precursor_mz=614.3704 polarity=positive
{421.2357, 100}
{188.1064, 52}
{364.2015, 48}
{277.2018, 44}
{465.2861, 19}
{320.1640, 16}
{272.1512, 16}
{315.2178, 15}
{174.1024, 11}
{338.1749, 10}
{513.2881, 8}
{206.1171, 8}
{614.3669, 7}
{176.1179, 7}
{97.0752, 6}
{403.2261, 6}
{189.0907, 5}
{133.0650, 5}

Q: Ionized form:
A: [M+H]+
Q: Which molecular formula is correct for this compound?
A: C36H47N5O4
Q: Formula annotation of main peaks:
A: 465.2861 C27H37N4O3+; 364.2015 C22H26N3O2+; 320.1640 C21H22NO2+; 277.2018 C15H25N4O+; 188.1064 C12H14NO+
Q: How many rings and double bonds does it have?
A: 16
Q: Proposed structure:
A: CC(C)(C)NC(=O)C1CN(Cc2cccnc2)CCN1CC(O)CC(Cc1ccccc1)C(=O)NC1c2ccccc2CC1O
Q: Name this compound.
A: indinavir
Q: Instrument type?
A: Orbitrap ID-X
Q: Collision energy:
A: NCE 30
